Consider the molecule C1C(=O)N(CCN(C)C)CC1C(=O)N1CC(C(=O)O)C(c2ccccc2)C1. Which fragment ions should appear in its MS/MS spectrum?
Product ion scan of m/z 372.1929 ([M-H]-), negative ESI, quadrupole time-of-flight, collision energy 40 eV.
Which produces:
m/z 198.123; 198 | 190.086; 22 | 117.072; 999 | 98.025; 238
Ion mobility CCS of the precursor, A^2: 194.1
